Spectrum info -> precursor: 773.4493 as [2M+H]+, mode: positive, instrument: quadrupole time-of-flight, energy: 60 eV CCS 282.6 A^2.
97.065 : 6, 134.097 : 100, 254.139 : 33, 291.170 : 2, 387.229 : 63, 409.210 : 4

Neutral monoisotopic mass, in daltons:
386.2206
Which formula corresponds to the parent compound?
C22H30N2O4
Which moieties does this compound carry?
amide, lactam, benzene ring, morpholine
Connectivity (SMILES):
Cc1cccc(N2CC(C(=O)N3CC(C)OC4(CCOC4C)C3)CC2=O)c1C
